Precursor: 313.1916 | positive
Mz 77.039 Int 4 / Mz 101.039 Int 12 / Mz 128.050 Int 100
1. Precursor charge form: [M+H]+
2. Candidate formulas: C10H26FN6O2P (+1.4 ppm), C19H24N2O2 (+1.7 ppm), C14H24F4N2O (+5.9 ppm), C11H29ClN6S (-6.3 ppm); 26 CHNOPSFCl formulas within 10 ppm
3. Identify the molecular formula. C19H24N2O2
4. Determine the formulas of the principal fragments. 128.050 C9H6N+; 77.039 C6H5+
5. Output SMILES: CC(C)CC1(CO)CCCN1C(=O)c1nccc2ccccc12
6. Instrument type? Bruker timsTOF Pro 2
7. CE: 60 eV
8. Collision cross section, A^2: 172.4
